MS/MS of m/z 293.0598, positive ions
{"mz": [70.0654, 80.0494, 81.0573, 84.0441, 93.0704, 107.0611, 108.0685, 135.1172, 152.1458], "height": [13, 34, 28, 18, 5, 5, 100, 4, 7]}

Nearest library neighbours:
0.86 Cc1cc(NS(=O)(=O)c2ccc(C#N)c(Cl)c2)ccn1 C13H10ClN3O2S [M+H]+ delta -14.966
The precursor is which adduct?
[M+H]+
Which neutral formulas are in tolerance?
C8H15F3N2O2S2 (-0.6 ppm), C5H12Cl2F2N8 (-1.6 ppm), C11H6F2N6O2 (+1.7 ppm), C13H12N2O4S (+2.6 ppm); 61 CHNOPSFCl formulas within 10 ppm
Assigned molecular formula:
C13H12N2O4S
State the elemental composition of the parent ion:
C13H13N2O4S+
Top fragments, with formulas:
108.0685 C6H8N2+; 107.0611 C6H7N2+; 80.0494 C5H6N+
Deduced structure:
Cc1cncc(NS(=O)(=O)c2ccc3c(c2)OCO3)c1
Which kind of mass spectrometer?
Bruker timsTOF Pro 2
Which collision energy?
40 eV
CCS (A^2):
168.2
